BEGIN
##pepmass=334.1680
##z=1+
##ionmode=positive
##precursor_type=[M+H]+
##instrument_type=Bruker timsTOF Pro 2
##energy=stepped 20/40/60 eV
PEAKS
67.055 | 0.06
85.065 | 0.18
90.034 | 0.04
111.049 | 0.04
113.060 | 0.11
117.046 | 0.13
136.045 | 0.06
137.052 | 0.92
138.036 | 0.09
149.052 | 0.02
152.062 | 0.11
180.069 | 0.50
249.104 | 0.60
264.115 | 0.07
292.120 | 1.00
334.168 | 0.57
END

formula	C16H20FN5O2
name	N-{3-fluoro-4-[1-(propan-2-yl)-1H-1,2,3,4-tetrazol-5-yl]phenyl}oxane-3-carboxamide
smiles	CC(C)n1nnnc1-c1ccc(NC(=O)C2CCCOC2)cc1F
